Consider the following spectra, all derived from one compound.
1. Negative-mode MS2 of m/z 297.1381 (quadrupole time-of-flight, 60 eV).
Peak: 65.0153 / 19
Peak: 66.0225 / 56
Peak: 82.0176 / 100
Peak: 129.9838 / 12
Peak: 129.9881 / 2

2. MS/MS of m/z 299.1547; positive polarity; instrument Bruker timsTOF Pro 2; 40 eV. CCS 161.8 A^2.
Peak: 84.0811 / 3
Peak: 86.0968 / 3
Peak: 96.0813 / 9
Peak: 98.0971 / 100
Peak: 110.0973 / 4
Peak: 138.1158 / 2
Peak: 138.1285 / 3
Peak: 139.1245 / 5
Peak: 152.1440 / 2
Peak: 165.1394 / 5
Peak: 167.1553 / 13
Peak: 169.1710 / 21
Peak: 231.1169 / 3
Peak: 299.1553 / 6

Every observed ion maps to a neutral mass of 298.1454 from 297.1381 as [M-H]-; 298.1474 from 299.1547 as [M+H]+.
- Neutral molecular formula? C13H22N4O2S
- Peak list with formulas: from the [M+H]+ precursor, 169.1710 C10H21N2+, 167.1553 C10H19N2+, 165.1394 C10H17N2+, 98.0971 C6H12N+, 96.0813 C6H10N+
- What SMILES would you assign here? CCC1CN2CCCCC2CN1S(=O)(=O)c1ncc[nH]1
